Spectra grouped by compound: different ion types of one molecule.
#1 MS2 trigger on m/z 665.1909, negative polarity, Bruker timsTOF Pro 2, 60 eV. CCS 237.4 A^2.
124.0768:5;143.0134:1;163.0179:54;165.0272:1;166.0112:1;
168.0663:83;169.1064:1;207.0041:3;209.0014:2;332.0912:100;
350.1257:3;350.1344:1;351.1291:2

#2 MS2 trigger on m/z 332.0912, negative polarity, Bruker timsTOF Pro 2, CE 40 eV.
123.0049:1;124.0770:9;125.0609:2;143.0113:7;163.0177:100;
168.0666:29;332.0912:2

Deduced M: 333.0991 from 665.1909 as [2M-H]-, 333.0985 from 332.0912 as [M-H]-.
formula: C15H15F4NO3
fragments: from the [M-H]- precursor, 168.0666 C8H10NO3-; 163.0177 C7H3F4-; 143.0113 C7H2F3-; 124.0770 C7H10NO-
name: 4-[4-fluoro-2-(trifluoromethyl)benzamido]cyclohexane-1-carboxylic acid
smiles: C(=O)(NC1CCC(C(=O)O)CC1)c1ccc(F)cc1C(F)(F)F
